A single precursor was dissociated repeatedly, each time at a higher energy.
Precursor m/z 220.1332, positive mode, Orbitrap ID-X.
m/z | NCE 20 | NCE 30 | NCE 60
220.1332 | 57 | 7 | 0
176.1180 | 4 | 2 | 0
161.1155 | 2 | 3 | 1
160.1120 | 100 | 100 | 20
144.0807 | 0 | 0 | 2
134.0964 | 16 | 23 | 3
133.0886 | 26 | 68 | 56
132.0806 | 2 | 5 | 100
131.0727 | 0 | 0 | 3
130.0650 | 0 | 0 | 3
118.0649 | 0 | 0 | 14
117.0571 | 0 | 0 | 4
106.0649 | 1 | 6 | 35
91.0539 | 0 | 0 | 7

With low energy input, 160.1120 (C11H14N+) is the prominent product ion; with high energy input, 132.0806 (C9H10N+) is.
Precursor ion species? [M+H]+
What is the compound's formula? C13H17NO2
Best-matching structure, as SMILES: CC(CC(=O)O)N1CCCc2ccccc21
Which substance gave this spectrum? 3-(1,2,3,4-tetrahydroquinolin-1-yl)butanoic acid
